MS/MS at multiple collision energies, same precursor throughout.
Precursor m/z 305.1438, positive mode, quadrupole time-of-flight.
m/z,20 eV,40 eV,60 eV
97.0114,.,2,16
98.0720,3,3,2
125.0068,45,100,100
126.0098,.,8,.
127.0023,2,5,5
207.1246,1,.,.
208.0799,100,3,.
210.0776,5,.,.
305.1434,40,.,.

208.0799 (C11H14NOS+) is most intense at low collision energy but is overtaken by 125.0068 (C6H5OS+) at high collision energy.
ADDUCT	[M+H]+
FRAGMENTS	208.0799 C11H14NOS+, 125.0068 C6H5OS+, 97.0114 C5H5S+
FORMULA	C15H20N4OS
NAME	3-(3,5-dimethyl-1H-1,2,4-triazol-1-yl)-1-(3-methylthiophene-2-carbonyl)piperidine
SMILES	Cc1nc(C)n(C2CCCN(C(=O)c3sccc3C)C2)n1
